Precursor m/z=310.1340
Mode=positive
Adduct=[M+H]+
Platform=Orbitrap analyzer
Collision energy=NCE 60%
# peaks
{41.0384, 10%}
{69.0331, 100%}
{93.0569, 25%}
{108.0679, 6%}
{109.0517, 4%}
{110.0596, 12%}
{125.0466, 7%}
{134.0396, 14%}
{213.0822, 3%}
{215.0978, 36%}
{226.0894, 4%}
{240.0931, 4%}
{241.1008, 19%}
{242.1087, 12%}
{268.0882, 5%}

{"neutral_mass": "309.1277", "fragments": "268.0882 C15H11FN3O+, 242.1087 C14H13FN3+, 240.0931 C14H11FN3+, 226.0894 C14H11FN2+, 213.0822 C13H10FN2+, 69.0331 C4H5O+, 41.0384 C3H5+", "formula": "C18H16FN3O", "rdbe": "12", "smiles": "Cc1ccn2c(NC(=O)C3CC3)c(-c3ccc(F)cc3)nc2c1"}
